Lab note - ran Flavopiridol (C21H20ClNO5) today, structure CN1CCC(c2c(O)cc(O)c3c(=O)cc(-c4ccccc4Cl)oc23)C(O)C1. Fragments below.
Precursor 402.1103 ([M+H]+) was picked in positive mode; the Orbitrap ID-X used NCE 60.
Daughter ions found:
intense (>30%): 70.0648 [C4H8N+] | moderate (5-30%): 42.0337 [C2H4N+] 44.0493 [C2H6N+] 341.0576 [C19H14ClO4+] | faint (<5%): 71.0487 [C4H7O+] 94.0647 [C6H8N+] 96.0804 [C6H10N+] 114.0910 [C6H12NO+] 138.9942 177.0545 [C10H9O3+] 191.0337 [C10H7O4+] 205.0494 [C11H9O4+] 301.0267 [C16H10ClO4+] 326.0348
